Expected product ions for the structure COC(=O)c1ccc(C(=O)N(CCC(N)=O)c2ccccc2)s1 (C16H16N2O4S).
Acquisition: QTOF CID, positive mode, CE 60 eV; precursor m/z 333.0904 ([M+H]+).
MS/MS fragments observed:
up to 5% | 84.975 109.983 [C5H2OS+] 113.007 [C5H5OS+] 125.978 [C5H2O2S+]
5 to 30% | 97.982 [C4H2OS+] 110.990 [C5H3OS+] 141.001 [C6H5O2S+] 170.993
over 30% | 168.996 [C7H5O3S+]
